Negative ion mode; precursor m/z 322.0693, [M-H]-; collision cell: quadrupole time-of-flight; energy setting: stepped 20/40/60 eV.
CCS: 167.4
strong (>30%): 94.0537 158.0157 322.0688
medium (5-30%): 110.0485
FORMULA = C14H17N3O2S2
GROUPS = aniline nitrogen; sulfonamide; thioether; benzene ring; pyrazole
SMILES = C1Sc2ccccc2N(S(=O)(=O)c2c(C)n[nH]c2C)C1C
